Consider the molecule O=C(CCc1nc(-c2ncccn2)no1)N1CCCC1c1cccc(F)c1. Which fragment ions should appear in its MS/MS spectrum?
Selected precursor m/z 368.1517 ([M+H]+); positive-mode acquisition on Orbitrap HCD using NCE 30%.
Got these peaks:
above 30% of base peak | 121.0508 [C5H5N4+]; 149.0760 [C10H10F+]; 175.0614 [C8H7N4O+]; 203.0562 [C9H7N4O2+]
5-30% | 166.1026 [C10H13FN+]; 368.1512 [C19H19FN5O2+]
